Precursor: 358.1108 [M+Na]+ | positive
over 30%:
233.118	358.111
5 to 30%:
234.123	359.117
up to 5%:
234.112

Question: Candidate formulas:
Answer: C15H18FN5OS (-0.1 ppm), C16H19FN3O2P (+5.0 ppm), C15H13N9O (-8.1 ppm); 58 CHNOPSFCl formulas within 10 ppm
Question: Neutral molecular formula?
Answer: C15H18FN5OS
Question: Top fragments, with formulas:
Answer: 233.118 C10H15FN4Na+
Question: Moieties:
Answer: urea, pyrrolidine, thiophene
Question: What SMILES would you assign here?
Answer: CN(CC1CC(F)CN1c1cccnn1)C(=O)Nc1ccsc1
Question: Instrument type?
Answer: Bruker timsTOF Pro 2
Question: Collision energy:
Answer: stepped 20/40/60 eV
Question: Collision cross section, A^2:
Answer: 182.3
